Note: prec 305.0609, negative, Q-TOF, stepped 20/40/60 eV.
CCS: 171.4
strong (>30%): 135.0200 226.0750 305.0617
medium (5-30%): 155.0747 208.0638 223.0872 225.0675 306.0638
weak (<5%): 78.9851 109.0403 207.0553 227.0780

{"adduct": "[M-H]-", "formula": "C14H14N2O4S", "name": "N-(3-hydroxypyridin-2-yl)-3-(methanesulfonylmethyl)benzamide", "smiles": "CS(=O)(=O)Cc1cccc(C(=O)Nc2ncccc2O)c1"}
